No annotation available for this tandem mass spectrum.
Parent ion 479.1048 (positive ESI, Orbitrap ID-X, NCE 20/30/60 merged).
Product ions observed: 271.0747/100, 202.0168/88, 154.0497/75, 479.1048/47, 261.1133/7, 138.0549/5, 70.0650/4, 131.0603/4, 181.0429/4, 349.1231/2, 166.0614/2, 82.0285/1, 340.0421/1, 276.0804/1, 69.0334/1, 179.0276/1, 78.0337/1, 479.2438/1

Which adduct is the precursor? [M+H]+
MONOISOTOPIC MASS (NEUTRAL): 478.0981
State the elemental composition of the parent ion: C20H23N4O6S2+
For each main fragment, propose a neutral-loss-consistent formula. 271.0747 C11H15N2O4S+, 202.0168 C7H8NO4S+, 181.0429 C8H9N2OS+, 138.0549 C7H8NO2+, 70.0650 C4H8N+
What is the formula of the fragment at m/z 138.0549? C7H8NO2+
Loss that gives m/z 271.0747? C9H8N2O2S
Hallmark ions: 70.0650 = pyrrolinium (proline/pyrrolidine immonium)
Determine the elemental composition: C20H22N4O6S2
Total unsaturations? 12
What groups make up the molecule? ester; amide; methoxy; sulfonamide; benzene ring; pyrrolidine; thiazole
In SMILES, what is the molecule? COC(=O)c1cc(S(=O)(=O)N2CCCC2C(=O)Nc2nc3ccc(OC)cc3s2)cn1C
